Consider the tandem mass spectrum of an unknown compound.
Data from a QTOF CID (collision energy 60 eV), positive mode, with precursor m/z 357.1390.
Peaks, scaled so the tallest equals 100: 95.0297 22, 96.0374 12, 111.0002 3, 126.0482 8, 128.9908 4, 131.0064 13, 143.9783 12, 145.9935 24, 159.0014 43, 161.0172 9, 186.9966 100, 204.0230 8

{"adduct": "[M+H]+", "formula": "C17H22ClFN2O3", "smiles": "COc1cc(Cl)c(F)c(C(=O)NC2CCCC2N2CCC(O)C2)c1", "name": "3-chloro-2-fluoro-N-[(1R,2S)-2-(3-hydroxypyrrolidin-1-yl)cyclopentyl]-5-methoxybenzamide"}
